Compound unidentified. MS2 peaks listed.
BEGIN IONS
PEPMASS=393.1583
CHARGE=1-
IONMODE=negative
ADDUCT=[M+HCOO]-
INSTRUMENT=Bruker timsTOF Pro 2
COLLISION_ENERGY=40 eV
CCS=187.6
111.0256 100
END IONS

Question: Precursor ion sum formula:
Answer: C18H22FN4O5-
Question: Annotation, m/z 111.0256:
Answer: C6H4FO-
Question: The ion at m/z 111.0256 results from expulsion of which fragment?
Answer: C12H18N4O4
Question: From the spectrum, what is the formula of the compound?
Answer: C17H21FN4O3
Question: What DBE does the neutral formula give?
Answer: 9
Question: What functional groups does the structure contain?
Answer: amide, alcohol, benzene ring, piperidine, aryl fluoride
Question: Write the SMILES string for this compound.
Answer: O=C(CCOc1ccccc1F)N1CCCC(O)(Cn2ccnn2)C1
